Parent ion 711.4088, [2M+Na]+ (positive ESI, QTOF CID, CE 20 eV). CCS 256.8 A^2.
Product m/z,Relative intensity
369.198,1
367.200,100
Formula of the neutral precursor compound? C20H28N2O3
Q: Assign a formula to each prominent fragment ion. 367.200 C20H28N2NaO3+
